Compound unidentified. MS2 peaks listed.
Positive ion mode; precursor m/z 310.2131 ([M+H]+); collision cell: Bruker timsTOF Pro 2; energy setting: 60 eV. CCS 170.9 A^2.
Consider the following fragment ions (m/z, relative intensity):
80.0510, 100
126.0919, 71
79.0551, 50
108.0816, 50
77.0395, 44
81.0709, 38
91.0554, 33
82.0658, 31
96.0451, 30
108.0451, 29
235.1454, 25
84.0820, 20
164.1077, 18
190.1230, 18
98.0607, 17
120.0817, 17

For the [M+H]+ case the neutral comes to 310.2131 - 1.0073 = 309.2058 Da.
Note: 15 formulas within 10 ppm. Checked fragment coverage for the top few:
C16H27N3O3 +1.9 ppm, 100%
C14H24FN7 -6.1 ppm, 88%
C9H24FN9O2 +6.9 ppm, 63%
C16H27N3O3 accounts for m/z 96.0451 as C5H6NO+, something the runner-up C14H24FN7 cannot do.
Fragment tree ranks C16H27N3O3 first (+1.9 ppm, RDBE 5).
Product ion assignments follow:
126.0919 C7H12NO+, loss of C9H16N2O2
108.0816 C7H10N+, loss of C9H18N2O3
91.0554 C7H7+, loss of C9H21N3O3
81.0709 C6H9+, loss of C10H19N3O3
80.0510 C5H6N+, loss of C11H22N2O3
79.0551 C6H7+, loss of C10H21N3O3
77.0395 C6H5+, loss of C10H23N3O3
Fragment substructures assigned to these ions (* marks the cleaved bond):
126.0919 *C1(C2(O)CNC2)CCC1
108.0816 *C1(C2(*)CNC2)CCC1
Note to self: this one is O1C(C)(C)CN(C(=O)C2(C3(O)CNC3)CCC2)CC12CNC2, C16H27N3O3.
